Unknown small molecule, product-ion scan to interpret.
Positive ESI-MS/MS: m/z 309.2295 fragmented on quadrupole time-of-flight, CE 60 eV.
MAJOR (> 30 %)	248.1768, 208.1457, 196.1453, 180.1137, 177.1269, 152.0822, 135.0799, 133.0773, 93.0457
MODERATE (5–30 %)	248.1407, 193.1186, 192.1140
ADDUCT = [M+H]+
NEUTRAL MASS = 308.2212
PRECURSOR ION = C16H29N4O2+
FRAGMENTS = 248.1768 C14H22N3O+; 208.1457 C11H18N3O+; 196.1453 C10H18N3O+; 192.1140 C10H14N3O+; 180.1137 C9H14N3O+; 152.0822 C7H10N3O+; 133.0773 C8H9N2+; 93.0457 C5H5N2+
FORMULA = C16H28N4O2
RDBE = 5
GROUPS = alcohol; methoxy; tertiary amine; aniline nitrogen; pyrrolidine; pyrimidine
SMILES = COCc1cc(N2CC(O)C(N(C)C)C2)nc(C(C)(C)C)n1
